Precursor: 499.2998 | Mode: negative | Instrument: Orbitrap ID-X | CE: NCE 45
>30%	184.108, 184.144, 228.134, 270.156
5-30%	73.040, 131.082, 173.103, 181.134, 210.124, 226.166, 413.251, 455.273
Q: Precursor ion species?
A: [M-H]-
Q: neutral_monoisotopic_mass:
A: 500.3071
Q: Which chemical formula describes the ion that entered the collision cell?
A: C21H39N8O6-
Q: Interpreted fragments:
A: 455.273 C19H35N8O5-; 413.251 C18H33N6O5-; 270.156 C11H20N5O3-
Q: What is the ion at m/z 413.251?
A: C18H33N6O5-
Q: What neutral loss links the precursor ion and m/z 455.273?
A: C2H4O
Q: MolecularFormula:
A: C21H40N8O6
Q: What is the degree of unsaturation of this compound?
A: 6
Q: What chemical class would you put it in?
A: Organic Polymers > Polypeptides
Q: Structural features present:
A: carboxylic acid; amide; alcohol; primary amine; guanidine; pyrrolidine
Q: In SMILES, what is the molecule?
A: CC(O)C(N)C(=O)NC(CCCCN)C(=O)N1CCCC1C(=O)NC(CCCN=C(N)N)C(=O)O
Q: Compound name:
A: Tuftsin
